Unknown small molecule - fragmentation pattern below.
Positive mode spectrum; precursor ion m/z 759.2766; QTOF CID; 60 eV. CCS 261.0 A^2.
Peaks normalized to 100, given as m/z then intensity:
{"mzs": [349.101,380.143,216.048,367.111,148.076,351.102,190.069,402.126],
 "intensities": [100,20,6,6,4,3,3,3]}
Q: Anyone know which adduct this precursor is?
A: [2M+H]+
Q: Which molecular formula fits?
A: C21H21N3O2S
Q: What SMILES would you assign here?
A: c1(CNC(=O)c2sc(Cc3ccccc3)nc2C)cccc(C(=O)NC)c1
